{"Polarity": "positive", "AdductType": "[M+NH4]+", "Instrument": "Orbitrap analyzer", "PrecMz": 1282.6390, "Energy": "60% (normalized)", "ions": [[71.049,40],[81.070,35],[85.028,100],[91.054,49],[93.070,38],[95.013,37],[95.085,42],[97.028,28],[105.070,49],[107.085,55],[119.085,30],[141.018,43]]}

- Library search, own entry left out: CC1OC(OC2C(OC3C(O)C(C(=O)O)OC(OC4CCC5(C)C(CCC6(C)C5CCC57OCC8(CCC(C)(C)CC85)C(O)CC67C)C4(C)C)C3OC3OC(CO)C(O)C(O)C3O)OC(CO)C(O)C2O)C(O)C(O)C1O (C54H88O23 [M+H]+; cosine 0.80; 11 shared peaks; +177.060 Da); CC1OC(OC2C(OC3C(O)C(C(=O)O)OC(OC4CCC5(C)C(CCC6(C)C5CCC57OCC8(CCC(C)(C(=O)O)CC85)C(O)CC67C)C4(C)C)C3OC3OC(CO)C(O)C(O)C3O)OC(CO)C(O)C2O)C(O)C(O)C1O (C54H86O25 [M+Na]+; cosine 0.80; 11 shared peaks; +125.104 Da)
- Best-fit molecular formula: C60H96O28
- Fragment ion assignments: 141.018 C6H5O4+; 95.085 C7H11+; 95.013 C5H3O2+; 93.070 C7H9+; 91.054 C7H7+; 85.028 C4H5O2+; 81.070 C6H9+; 71.049 C4H7O+
- Which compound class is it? Lipids and lipid-like molecules > Prenol lipids > Terpene glycosides
- What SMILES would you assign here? CC(=O)OC1C(OC(=O)C(C)C)C2(CO)C(CC1(C)C)C1=CCC3C4(C)CCC(OC5OC(C)C(OC6OC(C(=O)O)C(O)C(OC7OC(CO)C(O)C(O)C7OC7OC(CO)C(O)C(O)C7O)C6O)C(O)C5O)C(C)(C)C4CCC3(C)C1(C)C(O)C2O
